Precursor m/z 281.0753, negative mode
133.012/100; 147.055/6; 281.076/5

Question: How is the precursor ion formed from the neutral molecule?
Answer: [M-H]-
Question: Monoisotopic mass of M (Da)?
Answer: 282.0827
Question: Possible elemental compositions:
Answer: C16H14N2OS (-0.4 ppm), C7H13F2N6O2P (+7.1 ppm), C9H19N2O4PS (+8.0 ppm); 36 CHNOPSFCl formulas within 10 ppm
Question: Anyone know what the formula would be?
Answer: C16H14N2OS
Question: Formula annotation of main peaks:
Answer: 147.055 C8H7N2O-, 133.012 C8H5S-
Question: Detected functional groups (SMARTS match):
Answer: amide, benzene ring, pyridine, thiophene
Question: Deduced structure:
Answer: CC(NC(=O)c1csc2ccccc12)c1ccncc1
Question: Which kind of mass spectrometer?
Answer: Bruker timsTOF Pro 2
Question: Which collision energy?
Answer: stepped 20/40/60 eV
Question: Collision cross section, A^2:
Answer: 180.8
